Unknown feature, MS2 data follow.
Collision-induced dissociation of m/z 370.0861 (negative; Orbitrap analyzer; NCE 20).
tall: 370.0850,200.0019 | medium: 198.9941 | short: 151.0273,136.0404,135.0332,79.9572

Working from [M-H]-: M = 370.0861 + 1.0073 = 371.0934 Da.
Mass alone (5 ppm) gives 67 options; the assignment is C18H17N3O4S, error -1.6 ppm, RDBE 12.
Fragments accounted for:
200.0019 C7H6NO4S-, loss of C11H10N2
198.9941 C7H5NO4S-, loss of C11H11N2
136.0404 C7H6NO2-, loss of C11H10N2O2S
Give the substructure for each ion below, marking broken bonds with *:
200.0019 *S(=O)(=O)c1ccc(O)c(C(N)=O)c1
198.9941 *S(=O)(=O)c1ccc(O)c(C(N)=O)c1
136.0404 *c1ccc(O)c(C(N)=O)c1
Name: CD73-IN-1; Formula: C18H17N3O4S; SMILES: Oc1ccc(S(=O)(=O)Nc2ccc3cc(C4CC4)[nH]c3c2)cc1C(N)=O
